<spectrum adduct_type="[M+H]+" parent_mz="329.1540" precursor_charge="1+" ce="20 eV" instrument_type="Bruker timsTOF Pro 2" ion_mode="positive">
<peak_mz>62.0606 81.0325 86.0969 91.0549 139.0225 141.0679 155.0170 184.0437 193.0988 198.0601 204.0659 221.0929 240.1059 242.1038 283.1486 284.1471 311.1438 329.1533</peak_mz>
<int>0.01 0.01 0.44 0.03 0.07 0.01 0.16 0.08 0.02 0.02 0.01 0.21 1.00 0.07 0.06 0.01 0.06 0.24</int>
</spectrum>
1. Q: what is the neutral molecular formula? C15H24N2O4S
2. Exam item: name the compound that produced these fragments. N-(2-hydroxyethyl)-4-methyl-2-(4-methylbenzenesulfonamido)pentanamide
3. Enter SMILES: Cc1ccc(S(=O)(=O)NC(CC(C)C)C(=O)NCCO)cc1
